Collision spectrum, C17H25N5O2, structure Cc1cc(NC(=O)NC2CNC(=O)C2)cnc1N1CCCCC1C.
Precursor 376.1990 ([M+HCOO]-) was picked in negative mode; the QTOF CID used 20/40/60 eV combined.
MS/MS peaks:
# Mass Relative
121.065 6
125.036 31
147.080 13
204.151 52
247.156 91
330.193 100
